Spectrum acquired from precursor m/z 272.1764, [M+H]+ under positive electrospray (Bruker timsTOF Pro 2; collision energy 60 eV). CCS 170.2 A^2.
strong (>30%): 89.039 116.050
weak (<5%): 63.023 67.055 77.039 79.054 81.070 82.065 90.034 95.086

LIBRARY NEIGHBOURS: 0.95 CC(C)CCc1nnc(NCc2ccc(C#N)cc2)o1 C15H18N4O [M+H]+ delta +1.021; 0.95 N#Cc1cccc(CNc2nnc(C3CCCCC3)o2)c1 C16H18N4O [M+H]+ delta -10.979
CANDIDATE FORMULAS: C16H21N3O (+2.4 ppm), C14H26NO2P (-3.7 ppm), C9H18FN9 (+8.1 ppm); 9 CHNOPSFCl formulas within 10 ppm
FORMULA: C16H21N3O
FRAGMENTS: 116.050 C8H6N+, 89.039 C7H5+
RDBE: 8
SMILES: N#Cc1cccc(CNC2CCCCCC2C(N)=O)c1
